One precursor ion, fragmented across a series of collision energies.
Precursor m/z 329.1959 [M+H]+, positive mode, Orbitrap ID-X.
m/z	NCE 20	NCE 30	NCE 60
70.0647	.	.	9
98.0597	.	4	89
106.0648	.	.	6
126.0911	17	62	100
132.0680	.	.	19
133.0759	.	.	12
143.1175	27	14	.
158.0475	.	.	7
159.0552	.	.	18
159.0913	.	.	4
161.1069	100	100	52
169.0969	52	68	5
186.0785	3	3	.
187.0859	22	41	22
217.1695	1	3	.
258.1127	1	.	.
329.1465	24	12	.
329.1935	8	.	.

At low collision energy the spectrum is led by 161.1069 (C10H13N2+); at high energy, 126.0911 (C7H12NO+) takes over.
Fragments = 187.0859 C11H11N2O+; 169.0969 C8H13N2O2+; 161.1069 C10H13N2+; 159.0552 C9H7N2O+; 143.1175 C7H15N2O+; 133.0759 C8H9N2+; 132.0680 C8H8N2+; 126.0911 C7H12NO+
Formula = C18H24N4O2
Smiles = CCn1cc(NC(=O)NCCCN2CCCC2=O)c2ccccc21
